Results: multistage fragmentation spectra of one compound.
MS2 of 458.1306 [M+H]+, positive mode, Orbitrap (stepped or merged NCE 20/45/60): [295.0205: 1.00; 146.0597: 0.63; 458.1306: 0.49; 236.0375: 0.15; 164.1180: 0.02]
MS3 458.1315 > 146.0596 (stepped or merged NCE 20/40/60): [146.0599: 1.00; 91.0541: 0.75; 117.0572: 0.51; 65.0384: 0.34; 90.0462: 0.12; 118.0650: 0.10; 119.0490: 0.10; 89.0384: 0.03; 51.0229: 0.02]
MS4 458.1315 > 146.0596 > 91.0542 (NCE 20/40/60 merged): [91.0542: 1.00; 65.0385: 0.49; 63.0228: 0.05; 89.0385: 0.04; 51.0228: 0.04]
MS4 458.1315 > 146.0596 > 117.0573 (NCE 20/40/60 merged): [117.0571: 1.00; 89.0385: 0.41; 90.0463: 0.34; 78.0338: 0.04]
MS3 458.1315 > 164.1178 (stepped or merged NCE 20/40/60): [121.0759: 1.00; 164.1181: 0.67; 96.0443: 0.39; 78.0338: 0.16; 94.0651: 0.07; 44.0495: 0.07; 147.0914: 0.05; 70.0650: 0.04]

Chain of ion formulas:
C21H24N5O3S2+ -(C12H16N4O2S2)-> C9H8NO+ -(C2HNO)-> C7H7+
C21H24N5O3S2+ -(C12H16N4O2S2)-> C9H8NO+ -(CHO)-> C8H7N+
C21H24N5O3S2+ -(C12H10N2O3S2)-> C9H14N3+
Formula	C21H23N5O3S2
Smiles	O=C(c1ccc(NC2=NC3CS(=O)(=O)CC3S2)cc1)N1CCN(c2ccccn2)CC1
